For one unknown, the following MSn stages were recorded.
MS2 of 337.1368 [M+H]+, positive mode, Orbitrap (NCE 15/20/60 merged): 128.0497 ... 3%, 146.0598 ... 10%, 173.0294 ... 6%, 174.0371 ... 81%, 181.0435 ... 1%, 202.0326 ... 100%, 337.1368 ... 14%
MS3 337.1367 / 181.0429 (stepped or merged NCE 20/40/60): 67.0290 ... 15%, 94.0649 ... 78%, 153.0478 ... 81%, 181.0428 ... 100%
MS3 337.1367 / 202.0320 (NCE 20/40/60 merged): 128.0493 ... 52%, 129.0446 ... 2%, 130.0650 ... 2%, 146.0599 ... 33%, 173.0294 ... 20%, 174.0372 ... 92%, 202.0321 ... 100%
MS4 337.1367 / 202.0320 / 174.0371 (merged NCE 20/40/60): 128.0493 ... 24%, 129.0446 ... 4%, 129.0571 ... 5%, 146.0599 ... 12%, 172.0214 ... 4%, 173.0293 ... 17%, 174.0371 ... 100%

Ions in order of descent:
C20H21N2OS+, minus C9H13N gives C11H8NOS+, minus CO gives C10H8NS+
Question: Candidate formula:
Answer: C20H20N2OS
Question: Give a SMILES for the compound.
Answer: c1(C)cc(C)cc(C)c1NC(=O)CSc1nccc2ccccc12
Question: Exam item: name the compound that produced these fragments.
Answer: 2-(1-isoquinolinylsulfanyl)-N-mesitylacetamide
